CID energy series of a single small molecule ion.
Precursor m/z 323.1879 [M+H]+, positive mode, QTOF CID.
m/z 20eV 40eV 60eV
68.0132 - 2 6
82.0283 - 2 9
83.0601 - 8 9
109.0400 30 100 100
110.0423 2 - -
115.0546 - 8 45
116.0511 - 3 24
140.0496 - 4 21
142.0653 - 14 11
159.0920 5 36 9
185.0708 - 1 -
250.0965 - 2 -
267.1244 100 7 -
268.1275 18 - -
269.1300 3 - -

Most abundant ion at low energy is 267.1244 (C15H15N4O+); at high energy it is 109.0400 (C5H5N2O+).
fragments: 267.1244 C15H15N4O+; 159.0920 C10H11N2+; 142.0653 C10H8N+; 140.0496 C10H6N+; 116.0511 C8H6N+; 115.0546 C9H7+; 109.0400 C5H5N2O+
formula: C19H22N4O
smiles: Cc1c(C(=O)NC2(c3cccc(C#N)c3)CC2)cnn1C(C)(C)C
